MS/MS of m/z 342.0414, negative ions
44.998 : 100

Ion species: [M+HCOO]-. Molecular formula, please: C13H13Cl2N3O. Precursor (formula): C14H14Cl2N3O3-. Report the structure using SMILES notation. OC1(Cc2cn(-c3ccc(Cl)c(Cl)c3)nn2)CCC1. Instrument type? Orbitrap ID-X. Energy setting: NCE 15/20/60 merged.
